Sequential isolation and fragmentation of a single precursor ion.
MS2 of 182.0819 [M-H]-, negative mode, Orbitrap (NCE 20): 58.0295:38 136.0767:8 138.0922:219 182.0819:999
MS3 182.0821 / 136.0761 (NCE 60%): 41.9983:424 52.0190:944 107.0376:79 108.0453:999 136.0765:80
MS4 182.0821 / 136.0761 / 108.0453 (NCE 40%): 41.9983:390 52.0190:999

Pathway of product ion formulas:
C9H12NO3-, minus CH2O2 gives C8H10NO-, minus C2H4 gives C6H6NO-
MolecularFormula: C9H13NO3. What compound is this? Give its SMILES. O=C1CC2CCC(C(=O)O)CC2N1. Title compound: 2-oxo-octahydro-1H-indole-6-carboxylic acid.
